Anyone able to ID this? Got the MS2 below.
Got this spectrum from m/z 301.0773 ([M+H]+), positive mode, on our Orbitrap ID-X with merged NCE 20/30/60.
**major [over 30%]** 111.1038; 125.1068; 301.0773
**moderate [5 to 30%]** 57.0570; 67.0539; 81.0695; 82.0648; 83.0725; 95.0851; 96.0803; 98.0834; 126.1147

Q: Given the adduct [M+H]+, what is the neutral mass? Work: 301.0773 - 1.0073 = 300.0700 Da.
Of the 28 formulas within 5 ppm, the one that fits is C13H17ClN2O2S (+0.3 ppm, RDBE 6).
Explained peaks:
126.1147 C7H14N2+, loss of C6H4ClO2S
125.1068 C7H13N2+, loss of C6H5ClO2S
111.1038 C7H13N+, loss of C6H5ClNO2S
98.0834 C5H10N2+, loss of C8H8ClO2S
95.0851 C7H11+, loss of C6H7ClN2O2S
81.0695 C6H9+, loss of C7H9ClN2O2S
67.0539 C5H7+, loss of C8H11ClN2O2S
Final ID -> c1(S(=O)(=O)NN=C2CCCCCC2)ccc(Cl)cc1 | C13H17ClN2O2S
